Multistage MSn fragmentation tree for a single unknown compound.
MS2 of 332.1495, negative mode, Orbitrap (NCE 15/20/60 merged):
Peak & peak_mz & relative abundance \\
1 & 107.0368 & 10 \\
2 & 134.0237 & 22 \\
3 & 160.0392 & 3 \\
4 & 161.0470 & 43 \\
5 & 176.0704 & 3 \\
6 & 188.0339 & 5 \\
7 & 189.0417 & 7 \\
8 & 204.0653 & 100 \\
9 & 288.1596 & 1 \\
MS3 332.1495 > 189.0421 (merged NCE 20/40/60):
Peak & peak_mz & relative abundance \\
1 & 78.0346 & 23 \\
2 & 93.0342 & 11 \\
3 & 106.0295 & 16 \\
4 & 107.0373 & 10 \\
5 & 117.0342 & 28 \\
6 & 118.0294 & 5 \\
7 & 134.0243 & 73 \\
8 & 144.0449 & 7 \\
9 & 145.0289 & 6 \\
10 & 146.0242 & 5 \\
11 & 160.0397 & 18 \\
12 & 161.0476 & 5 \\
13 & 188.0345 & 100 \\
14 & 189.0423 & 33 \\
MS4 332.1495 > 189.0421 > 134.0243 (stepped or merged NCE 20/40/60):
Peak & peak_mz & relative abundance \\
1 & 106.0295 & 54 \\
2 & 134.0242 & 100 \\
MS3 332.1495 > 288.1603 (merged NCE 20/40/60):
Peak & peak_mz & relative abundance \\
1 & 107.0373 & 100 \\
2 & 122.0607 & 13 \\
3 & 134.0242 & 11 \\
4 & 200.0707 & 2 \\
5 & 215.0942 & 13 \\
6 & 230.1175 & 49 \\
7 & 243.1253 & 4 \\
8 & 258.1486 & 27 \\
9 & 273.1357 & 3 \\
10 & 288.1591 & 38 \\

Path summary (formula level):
C18H22NO5- -(C8H15O2)-> C10H7NO3- -(C3H3O)-> C7H4NO2-
C18H22NO5- -(CO2)-> C17H22NO3-
Q: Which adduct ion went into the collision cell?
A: [M-H]-
Q: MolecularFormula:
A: C18H23NO5
Q: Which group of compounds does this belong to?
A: Anilides
Q: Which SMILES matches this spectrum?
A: c1(NC(=O)C2CC(=O)OC23CCOC(C)(C)C3)ccc(OC)cc1
